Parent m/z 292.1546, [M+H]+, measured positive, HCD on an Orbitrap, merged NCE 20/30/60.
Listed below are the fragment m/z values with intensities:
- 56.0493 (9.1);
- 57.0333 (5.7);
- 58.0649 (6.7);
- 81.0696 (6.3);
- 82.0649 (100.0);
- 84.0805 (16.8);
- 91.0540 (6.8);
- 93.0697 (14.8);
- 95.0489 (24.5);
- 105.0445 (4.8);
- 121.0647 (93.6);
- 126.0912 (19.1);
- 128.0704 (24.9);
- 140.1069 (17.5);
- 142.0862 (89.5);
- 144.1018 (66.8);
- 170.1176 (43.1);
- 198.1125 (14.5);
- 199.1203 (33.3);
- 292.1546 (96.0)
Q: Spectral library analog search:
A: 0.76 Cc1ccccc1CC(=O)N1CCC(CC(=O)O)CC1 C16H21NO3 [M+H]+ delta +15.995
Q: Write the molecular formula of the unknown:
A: C16H21NO4
Q: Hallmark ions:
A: 84.0805 = tetrahydropyridinium (piperidine type)
Q: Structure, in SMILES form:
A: c1ccccc1OC(C)C(=O)N1CCC(CC(=O)O)CC1
